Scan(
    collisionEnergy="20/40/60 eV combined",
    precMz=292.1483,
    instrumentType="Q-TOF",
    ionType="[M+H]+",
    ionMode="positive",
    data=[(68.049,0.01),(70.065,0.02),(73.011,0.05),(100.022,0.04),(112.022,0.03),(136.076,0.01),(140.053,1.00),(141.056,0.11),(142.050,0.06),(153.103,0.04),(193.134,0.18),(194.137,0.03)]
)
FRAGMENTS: 193.134 C11H17N2O+; 153.103 C8H13N2O+; 140.053 C7H10NS+; 100.022 C4H6NS+
FORMULA: C15H21N3OS
GROUPS: secondary amine, thiazole
NAME: [2-(4-methyl-1,3-thiazol-2-yl)propan-2-yl][(4,5,6,7-tetrahydro-1,2-benzoxazol-3-yl)methyl]amine
SMILES: N(Cc1noc2c1CCCC2)C(C)(C)c1nc(C)cs1
